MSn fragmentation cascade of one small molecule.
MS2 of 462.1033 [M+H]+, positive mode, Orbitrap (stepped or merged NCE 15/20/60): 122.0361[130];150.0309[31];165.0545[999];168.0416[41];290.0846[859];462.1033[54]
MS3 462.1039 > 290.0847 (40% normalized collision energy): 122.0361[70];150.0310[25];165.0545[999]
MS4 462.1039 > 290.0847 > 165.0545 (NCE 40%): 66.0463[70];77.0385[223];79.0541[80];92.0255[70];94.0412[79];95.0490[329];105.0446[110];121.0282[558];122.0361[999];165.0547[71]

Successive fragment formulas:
C22H24NO6S2+ -(C7H8O3S)-> C15H16NO3S+ -(C6H7NS)-> C9H9O3+
{"formula": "C22H23NO6S2", "smiles": "COc1ccc(S(=O)(=O)C(CNC(=O)c2cccc(OC)c2OC)c2cccs2)cc1"}
